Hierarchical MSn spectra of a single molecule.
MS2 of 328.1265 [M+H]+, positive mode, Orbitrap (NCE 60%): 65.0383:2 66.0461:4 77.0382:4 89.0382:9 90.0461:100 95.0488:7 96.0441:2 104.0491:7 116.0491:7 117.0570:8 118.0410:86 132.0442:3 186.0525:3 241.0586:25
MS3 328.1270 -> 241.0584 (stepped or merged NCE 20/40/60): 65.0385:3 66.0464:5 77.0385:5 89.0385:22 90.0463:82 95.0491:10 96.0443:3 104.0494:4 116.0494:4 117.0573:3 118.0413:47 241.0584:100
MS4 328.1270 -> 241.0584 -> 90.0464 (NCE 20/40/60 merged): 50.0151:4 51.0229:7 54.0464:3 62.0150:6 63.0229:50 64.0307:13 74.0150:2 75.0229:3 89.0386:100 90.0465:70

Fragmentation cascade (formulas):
C15H17F3N3O2+ -(C4H9NO)-> C11H8F3N2O+ -(C4H2F3N2O)-> C7H6+
Formula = C15H16F3N3O2
Smiles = O1CCC(NCc2cccc(-c3nc(CC(F)(F)F)no3)c2)C1
